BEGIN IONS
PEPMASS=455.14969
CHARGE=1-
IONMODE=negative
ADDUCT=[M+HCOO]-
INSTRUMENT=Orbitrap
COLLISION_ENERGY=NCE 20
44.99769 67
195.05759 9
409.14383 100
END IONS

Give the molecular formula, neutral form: C22H23ClN4O2. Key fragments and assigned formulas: 409.14383 C22H22ClN4O2-; 195.05759 C11H12ClO-. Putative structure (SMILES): Cc1nccn1-c1ncccc1CNC(=O)C1(c2ccccc2Cl)CCOCC1.
